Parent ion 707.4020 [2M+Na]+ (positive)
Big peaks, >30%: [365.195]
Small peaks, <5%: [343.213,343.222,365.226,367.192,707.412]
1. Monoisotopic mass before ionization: 342.2056
2. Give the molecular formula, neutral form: C19H26N4O2
3. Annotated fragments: 365.195 C19H26N4NaO2+
4. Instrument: Bruker timsTOF Pro 2
5. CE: 20 eV
6. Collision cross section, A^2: 280.7
